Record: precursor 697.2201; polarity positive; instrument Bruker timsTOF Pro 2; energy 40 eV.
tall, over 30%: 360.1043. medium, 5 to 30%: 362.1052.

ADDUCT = [2M+Na]+
NEUTRAL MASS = 337.1148
FORMULA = C17H20FNO3S
